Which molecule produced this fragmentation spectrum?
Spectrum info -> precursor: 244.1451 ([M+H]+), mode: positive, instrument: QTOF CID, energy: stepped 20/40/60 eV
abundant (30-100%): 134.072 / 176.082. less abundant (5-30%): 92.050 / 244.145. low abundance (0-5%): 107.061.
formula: C14H17N3O
smiles: CC(=O)Nc1nc2ccccc2n1C1CCCC1
